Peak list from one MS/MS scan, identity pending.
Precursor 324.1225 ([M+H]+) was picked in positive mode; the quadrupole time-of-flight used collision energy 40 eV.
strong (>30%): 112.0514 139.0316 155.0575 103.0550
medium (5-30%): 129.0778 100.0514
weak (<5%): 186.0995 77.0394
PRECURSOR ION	C14H19ClN5O2+
FRAGMENTS	139.0316 C8H8Cl+; 112.0514 C4H6N3O+; 103.0550 C8H7+
DIAGNOSTIC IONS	77.0394 = phenyl
FORMULA	C14H18ClN5O2
GROUPS	urea, benzene ring, aryl chloride
SMILES	CC(c1cccc(Cl)c1)N(C)C(=O)NCc1n[nH]c(=O)n1C
